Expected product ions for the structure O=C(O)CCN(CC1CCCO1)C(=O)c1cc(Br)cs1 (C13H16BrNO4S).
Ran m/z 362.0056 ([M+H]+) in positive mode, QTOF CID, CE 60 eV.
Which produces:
- >30%: 188.901, 81.988
- 5-30%: 160.906, 116.934
- <5%: 80.979
CCS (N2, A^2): 170.9
